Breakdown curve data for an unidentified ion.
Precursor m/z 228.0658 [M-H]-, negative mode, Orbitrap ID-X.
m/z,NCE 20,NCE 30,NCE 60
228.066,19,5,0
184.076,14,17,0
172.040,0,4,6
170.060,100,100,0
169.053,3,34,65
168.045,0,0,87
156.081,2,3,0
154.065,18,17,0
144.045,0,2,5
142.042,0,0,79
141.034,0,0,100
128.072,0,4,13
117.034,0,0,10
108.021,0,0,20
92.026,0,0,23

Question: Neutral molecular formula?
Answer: C13H11NO3
Question: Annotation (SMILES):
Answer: COc1ccc(-c2cncc(C(=O)O)c2)cc1
